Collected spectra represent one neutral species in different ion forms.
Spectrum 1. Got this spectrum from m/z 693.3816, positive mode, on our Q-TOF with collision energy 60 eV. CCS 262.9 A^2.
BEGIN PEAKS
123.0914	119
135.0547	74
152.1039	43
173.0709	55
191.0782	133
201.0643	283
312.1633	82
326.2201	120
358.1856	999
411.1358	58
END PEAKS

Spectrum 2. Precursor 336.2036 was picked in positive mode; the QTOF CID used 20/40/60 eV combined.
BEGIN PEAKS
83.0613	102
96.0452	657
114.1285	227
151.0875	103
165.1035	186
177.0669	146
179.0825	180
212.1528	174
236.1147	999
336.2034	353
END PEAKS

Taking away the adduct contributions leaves 335.1962 from 693.3816 as [2M+Na]+; 335.1963 from 336.2036 as [M+H]+.
Formula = C16H25N5O3
Fragments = from the [M+H]+ precursor, 236.1147 C10H14N5O2+, 114.1285 C7H16N+, 96.0452 C5H6NO+
Smiles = Cc1cc(Cn2nnc(C(=O)N(C)C(CO)CC(C)C)c2C)on1
